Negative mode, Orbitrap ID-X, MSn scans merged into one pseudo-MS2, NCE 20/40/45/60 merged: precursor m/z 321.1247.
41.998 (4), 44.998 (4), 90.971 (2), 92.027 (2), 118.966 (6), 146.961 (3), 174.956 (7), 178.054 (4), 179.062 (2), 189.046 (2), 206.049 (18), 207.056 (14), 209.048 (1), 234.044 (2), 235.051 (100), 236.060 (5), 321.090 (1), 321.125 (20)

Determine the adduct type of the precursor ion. [M-H]-. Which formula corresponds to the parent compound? C19H18N2O3. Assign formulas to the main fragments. 236.060 C14H8N2O2-; 235.051 C14H7N2O2-; 207.056 C13H7N2O-; 41.998 CNO-. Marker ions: 41.998 = cyanate. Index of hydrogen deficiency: 12. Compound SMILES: N#Cc1ccccc1NC(=O)c1ccc(OCC2CCCO2)cc1.
